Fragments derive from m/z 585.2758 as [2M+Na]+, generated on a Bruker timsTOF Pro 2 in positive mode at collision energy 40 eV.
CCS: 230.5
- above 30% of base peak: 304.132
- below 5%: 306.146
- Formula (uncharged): C15H20FNO3
